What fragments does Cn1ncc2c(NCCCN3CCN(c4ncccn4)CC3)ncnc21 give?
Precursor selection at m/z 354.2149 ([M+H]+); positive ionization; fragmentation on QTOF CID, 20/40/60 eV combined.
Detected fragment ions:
190.109:999[C9H12N5+] 162.078:428[C7H8N5+] 354.216:334[C17H24N9+] 133.051:84[C6H5N4+] 122.072:37[C6H8N3+] 148.087:28[C8H10N3+]
